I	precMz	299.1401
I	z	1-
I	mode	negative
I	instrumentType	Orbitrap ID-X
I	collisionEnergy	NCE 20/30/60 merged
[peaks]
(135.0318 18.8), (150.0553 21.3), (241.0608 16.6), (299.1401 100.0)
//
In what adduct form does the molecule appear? [M-H]-
Formula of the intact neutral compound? C17H20N2O3
Structure, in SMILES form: CCCOc1ccc(CNC(=O)c2cccnc2)cc1OC
